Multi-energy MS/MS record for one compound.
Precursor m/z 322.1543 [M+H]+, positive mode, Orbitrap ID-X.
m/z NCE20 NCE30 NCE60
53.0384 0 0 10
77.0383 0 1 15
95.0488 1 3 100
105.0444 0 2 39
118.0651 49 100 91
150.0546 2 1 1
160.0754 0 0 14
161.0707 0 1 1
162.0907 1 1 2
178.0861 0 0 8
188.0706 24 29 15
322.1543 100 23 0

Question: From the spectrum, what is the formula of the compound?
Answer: C19H19N3O2
Question: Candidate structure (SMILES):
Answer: CC(=NNC(=O)c1cccc(N2CCCC2=O)c1)c1ccccc1
